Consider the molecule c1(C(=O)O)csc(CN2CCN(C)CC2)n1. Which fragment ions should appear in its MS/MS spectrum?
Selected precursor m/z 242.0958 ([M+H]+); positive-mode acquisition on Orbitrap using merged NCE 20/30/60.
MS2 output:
{"masses": [42.0337, 70.0648, 98.0836, 113.1070, 141.0002, 142.0034, 242.0959], "heights": [6, 75, 7, 100, 5, 5, 47], "annotation": ["C2H4N+", "C4H8N+", "C5H10N2+", "C6H13N2+", "", "", "C10H16N3O2S+"]}
